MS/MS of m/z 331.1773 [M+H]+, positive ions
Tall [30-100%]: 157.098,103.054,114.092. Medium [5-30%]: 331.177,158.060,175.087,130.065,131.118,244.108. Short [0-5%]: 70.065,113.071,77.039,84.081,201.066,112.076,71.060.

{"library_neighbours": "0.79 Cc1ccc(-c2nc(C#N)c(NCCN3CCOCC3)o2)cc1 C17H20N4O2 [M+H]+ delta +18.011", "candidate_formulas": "C10H22N10OS (+0.4 ppm), C14H23FN4O4 (-0.9 ppm), C17H22N4O3 (+2.5 ppm), C16H27ClN2O3 (-3.0 ppm), C15H21F3N4O (+9.9 ppm); 39 CHNOPSFCl formulas within 10 ppm", "formula": "C17H22N4O3", "fragments": "244.108 C13H14N3O2+; 175.087 C10H11N2O+; 158.060 C10H8NO+; 157.098 C7H13N2O2+; 131.118 C6H15N2O+; 130.065 C9H8N+; 114.092 C6H12NO+; 70.065 C4H8N+", "diagnostic_ions": "77.039 = phenyl", "groups": "tertiary amine, urea, benzene ring, morpholine", "name": "1-[2-(morpholin-4-yl)ethyl]-3-[(2-phenyl-1,3-oxazol-4-yl)methyl]urea", "smiles": "O=C(NCCN1CCOCC1)NCc1coc(-c2ccccc2)n1", "instrument": "Bruker timsTOF Pro 2", "collision_energy": "stepped 20/40/60 eV", "ccs": "180.0"}
